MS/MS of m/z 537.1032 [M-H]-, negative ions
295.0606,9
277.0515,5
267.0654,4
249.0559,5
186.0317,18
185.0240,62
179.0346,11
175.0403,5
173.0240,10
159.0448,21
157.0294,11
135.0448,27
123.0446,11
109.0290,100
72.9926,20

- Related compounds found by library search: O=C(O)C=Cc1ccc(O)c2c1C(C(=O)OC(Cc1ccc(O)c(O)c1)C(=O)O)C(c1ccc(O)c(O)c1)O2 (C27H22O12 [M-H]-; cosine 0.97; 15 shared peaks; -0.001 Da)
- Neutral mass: 538.1111
- Predicted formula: C27H22O12
- Are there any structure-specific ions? 179.0346 = caffeate
- Notes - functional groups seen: carboxylic acid; ester; phenol; benzene ring
- What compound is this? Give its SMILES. O=C(C=Cc1ccc(O)c2c1C(C(=O)O)C(c1ccc(O)c(O)c1)O2)OC(Cc1ccc(O)c(O)c1)C(=O)O
- Compound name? Lithospermic acid
- Organism(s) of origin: Salvia miltiorrhiza, Lithospermum erythrorhizon, among others
- MS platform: Orbitrap ID-X
- CE: 60% (normalized)
